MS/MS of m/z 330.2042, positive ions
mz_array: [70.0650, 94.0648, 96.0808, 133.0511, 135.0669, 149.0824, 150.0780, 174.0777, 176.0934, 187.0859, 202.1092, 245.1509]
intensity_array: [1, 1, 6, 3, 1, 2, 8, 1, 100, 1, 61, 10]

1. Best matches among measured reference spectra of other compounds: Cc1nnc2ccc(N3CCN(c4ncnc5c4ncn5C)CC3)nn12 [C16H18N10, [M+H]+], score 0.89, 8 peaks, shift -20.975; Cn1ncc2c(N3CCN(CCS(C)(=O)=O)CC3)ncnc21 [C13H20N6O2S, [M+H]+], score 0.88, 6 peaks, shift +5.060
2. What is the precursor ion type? [M+H]+
3. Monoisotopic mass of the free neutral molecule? 329.1964
4. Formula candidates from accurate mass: C16H23N7O (+1.6 ppm), C11H23F4N7 (+5.5 ppm), C18H29F2NS (-5.9 ppm), C11H29FN5O3P (-6.9 ppm); 23 CHNOPSFCl formulas within 10 ppm
5. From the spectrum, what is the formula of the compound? C16H23N7O
6. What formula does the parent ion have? C16H24N7O+
7. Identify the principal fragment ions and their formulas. 245.1509 C12H17N6+, 202.1092 C10H12N5+, 176.0934 C8H10N5+, 150.0780 C6H8N5+, 96.0808 C6H10N+
8. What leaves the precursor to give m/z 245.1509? C4H7NO
9. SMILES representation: CC(C(=O)NC1CC1)N1CCN(c2ncnc3c2ncn3C)CC1
10. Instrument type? Bruker timsTOF Pro 2
11. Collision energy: 40 eV
12. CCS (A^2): 184.9
